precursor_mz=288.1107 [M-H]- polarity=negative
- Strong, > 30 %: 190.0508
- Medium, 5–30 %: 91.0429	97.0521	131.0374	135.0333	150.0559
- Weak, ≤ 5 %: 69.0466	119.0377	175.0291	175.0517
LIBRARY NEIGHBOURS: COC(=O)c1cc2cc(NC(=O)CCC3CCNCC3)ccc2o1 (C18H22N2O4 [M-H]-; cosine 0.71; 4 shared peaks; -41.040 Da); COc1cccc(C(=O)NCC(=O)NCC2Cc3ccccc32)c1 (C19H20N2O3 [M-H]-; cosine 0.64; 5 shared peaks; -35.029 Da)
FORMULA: C13H15N5O3
FRAGMENTS: 190.0508 C10H8NO3-, 150.0559 C8H8NO2-, 97.0521 C3H5N4-, 91.0429 C6H5N-
SMILES: n1nnc(CC)n1CC(=O)Nc1ccc(C(=O)OC)cc1
INSTRUMENT: Bruker timsTOF Pro 2
COLLISION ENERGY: 40 eV
CCS: 170.0
